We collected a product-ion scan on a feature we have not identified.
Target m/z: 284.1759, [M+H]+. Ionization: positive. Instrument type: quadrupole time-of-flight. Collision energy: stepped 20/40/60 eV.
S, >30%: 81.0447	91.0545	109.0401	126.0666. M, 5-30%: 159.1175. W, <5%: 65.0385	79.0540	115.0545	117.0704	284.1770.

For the [M+H]+ case the neutral comes to 284.1759 - 1.0073 = 283.1686 Da.
15 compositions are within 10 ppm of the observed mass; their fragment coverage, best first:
C17H21N3O +0.6 ppm, 70%
C14H22FN3O2 -3.5 ppm, 70%
C10H18FN9 +6.0 ppm, 21%
Parsimony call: C17H21N3O (+0.6 ppm, RDBE 9) beats C14H22FN3O2, which covers the fragments equally but needs more heteroatom kinds.
How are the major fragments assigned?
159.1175 C12H15+, loss of C5H7N3O
126.0666 C5H8N3O+, loss of C12H14
117.0704 C9H9+, loss of C8H13N3O
109.0401 C5H5N2O+, loss of C12H17N
91.0545 C7H7+, loss of C10H15N3O; benzyl/tropylium
81.0447 C4H5N2+, loss of C13H17NO
Suggested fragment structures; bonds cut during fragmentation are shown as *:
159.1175 *C1(Cc2ccccc2)CCCC1
126.0666 *NC(=O)Cc1ccn[nH]1
109.0401 *C(=O)Cc1ccn[nH]1
91.0545 *Cc1ccccc1
Match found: C17H21N3O / O=C(Cc1ccn[nH]1)NC1(Cc2ccccc2)CCCC1
